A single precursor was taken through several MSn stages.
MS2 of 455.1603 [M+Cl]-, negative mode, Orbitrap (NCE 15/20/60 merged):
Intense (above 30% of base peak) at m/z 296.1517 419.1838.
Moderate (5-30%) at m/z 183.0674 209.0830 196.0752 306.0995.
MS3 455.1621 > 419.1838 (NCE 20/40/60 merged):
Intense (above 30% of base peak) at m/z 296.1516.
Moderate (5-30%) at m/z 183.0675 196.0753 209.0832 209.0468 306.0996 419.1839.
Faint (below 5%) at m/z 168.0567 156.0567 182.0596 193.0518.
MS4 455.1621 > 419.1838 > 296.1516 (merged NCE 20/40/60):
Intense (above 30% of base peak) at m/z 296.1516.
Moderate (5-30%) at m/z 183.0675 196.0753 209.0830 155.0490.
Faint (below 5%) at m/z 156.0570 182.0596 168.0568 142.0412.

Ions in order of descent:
C22H24ClN6O3- -(ClH)-> C22H23N6O3- -(C6H5NO2)-> C16H18N5O-
Formula: C22H24N6O3
Smiles: Nc1c(C(=O)NCc2ccco2)c2nc3ccccc3nc2n1CCN1CCOCC1
